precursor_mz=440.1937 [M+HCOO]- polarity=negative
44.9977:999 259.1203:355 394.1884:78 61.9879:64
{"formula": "C21H25N5O3", "fragments": "394.1884 C21H24N5O3-; 259.1203 C13H15N4O2-", "rdbe": "12", "groups": "amide; lactam; methoxy; benzene ring; piperidine; pyrimidine", "smiles": "COc1ccccc1N1CC(C(=O)NC2CCCN(c3ncccn3)C2)CC1=O", "instrument": "Orbitrap ID-X", "collision_energy": "NCE 15"}
